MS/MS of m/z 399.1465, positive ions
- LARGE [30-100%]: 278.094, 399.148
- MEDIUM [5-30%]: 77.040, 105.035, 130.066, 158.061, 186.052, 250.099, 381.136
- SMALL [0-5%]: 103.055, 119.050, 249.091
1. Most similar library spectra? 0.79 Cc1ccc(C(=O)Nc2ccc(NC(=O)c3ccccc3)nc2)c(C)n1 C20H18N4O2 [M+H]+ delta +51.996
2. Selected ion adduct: [M+H]+
3. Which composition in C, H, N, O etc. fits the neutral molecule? C23H18N4O3
4. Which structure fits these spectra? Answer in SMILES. c1cc(NC(=O)c2ncoc2-c2ccc(C)cc2)cnc1NC(=O)c1ccccc1
5. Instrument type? Bruker timsTOF Pro 2
6. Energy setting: 20/40/60 eV combined
7. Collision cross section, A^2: 206.2
